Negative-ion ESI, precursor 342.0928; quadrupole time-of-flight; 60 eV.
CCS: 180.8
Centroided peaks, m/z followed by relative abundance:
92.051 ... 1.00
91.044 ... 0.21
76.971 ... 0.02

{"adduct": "[M-H]-", "candidate_formulas": "C12H20F3N3OS2 (+0.3 ppm), C17H17N3O3S (+3.0 ppm), C17H20ClF2NS (+8.1 ppm), C14H18F5NOS (-8.3 ppm), C11H22NO9P (-9.2 ppm); 79 CHNOPSFCl formulas within 10 ppm", "formula": "C17H17N3O3S", "groups": "amide; aniline nitrogen; sulfonamide; benzene ring; pyridine", "smiles": "C(CS(=O)(=O)Nc1ccccc1)NC(=O)c1cc2ccccn2c1"}
